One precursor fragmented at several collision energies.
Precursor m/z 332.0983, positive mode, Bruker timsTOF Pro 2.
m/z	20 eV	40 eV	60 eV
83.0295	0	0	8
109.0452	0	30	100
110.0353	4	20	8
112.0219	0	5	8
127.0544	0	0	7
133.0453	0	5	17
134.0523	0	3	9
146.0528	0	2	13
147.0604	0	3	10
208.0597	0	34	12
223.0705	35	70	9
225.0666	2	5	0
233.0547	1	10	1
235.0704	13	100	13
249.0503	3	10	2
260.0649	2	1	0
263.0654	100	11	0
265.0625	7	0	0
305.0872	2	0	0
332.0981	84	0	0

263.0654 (C13H12FN2OS+) dominates at low energy and 109.0452 (C7H6F+) at high energy.
Precursor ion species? [M+H]+
Major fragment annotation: 263.0654 C13H12FN2OS+; 235.0704 C12H12FN2S+; 223.0705 C11H12FN2S+; 208.0597 C11H11FNS+; 110.0353 C4H4N3O+; 109.0452 C7H6F+
What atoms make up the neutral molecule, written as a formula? C15H14FN5OS
Predicted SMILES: Cc1nc(NC(=O)Cn2cncn2)sc1Cc1cccc(F)c1
Library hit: N-{5-[(3-fluorophenyl)methyl]-4-methyl-1,3-thiazol-2-yl}-2-(1H-1,2,4-triazol-1-yl)acetamide
